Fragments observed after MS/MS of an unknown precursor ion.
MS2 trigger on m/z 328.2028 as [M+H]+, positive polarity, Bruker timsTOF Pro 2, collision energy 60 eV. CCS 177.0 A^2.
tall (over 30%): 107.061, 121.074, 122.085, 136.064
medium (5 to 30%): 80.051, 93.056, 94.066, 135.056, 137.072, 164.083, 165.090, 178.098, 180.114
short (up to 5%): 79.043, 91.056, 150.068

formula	C19H25N3O2
smiles	COc1ccc(CC(C)N(C)C(=O)c2ccnc(N(C)C)c2)cc1
